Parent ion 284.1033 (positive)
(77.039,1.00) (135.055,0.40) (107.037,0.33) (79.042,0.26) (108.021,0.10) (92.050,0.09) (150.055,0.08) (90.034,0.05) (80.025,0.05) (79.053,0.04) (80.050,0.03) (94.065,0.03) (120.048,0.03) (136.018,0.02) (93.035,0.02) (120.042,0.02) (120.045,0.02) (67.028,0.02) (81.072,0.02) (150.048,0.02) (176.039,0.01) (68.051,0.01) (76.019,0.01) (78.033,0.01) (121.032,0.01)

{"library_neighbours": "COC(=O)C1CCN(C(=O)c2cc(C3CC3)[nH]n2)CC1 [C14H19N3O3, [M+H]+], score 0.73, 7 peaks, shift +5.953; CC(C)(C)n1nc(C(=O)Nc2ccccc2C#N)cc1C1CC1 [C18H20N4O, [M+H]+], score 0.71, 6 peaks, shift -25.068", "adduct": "[M+H-H2O]+", "neutral_mass": "301.1063", "candidate_formulas": "C15H15N3O4 (+1.1 ppm), C10H24ClN3OS2 (+5.5 ppm), C9H17F2N3O6 (-6.5 ppm); 38 CHNOPSFCl formulas within 10 ppm", "formula": "C15H15N3O4", "precursor_ion": "C15H14N3O3+", "fragments": "135.055 C7H7N2O+; 108.021 C4H2N3O+; 107.037 C6H5NO+; 79.042 C5H5N+; 77.039 C6H5+", "diagnostic_ions": "77.039 = phenyl", "smiles": "c1cc(C(=O)O)c(OC)cc1NC(=O)c1cc(C2CC2)[nH]n1", "instrument": "Bruker timsTOF Pro 2", "collision_energy": "60 eV", "ccs": "165.9"}
